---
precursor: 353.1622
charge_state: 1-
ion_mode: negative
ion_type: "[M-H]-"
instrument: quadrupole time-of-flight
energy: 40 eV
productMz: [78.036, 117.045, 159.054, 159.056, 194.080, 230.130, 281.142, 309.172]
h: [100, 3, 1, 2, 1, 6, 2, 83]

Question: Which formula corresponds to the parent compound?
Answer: C19H22N4O3
Question: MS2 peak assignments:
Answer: 309.172 C18H21N4O-; 230.130 C13H16N3O-; 78.036 C5H4N-
Question: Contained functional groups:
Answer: carboxylic acid; amide; tertiary amine; aniline nitrogen; benzene ring; pyridine; piperazine
Question: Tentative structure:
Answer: CCN1CCN(c2ccccc2NC(=O)c2ccc(C(=O)O)nc2)CC1
